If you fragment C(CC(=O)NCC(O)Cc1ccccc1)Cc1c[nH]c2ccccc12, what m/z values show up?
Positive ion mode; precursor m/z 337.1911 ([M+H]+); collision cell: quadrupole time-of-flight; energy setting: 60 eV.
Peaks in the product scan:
strong (>30%): 91.055 130.066 144.081
medium (5-30%): 115.055 117.058 117.071 143.074 158.097 167.075 168.081
weak (<5%): 103.054 127.054 128.051 132.082 141.071 186.093
CCS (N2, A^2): 176.1
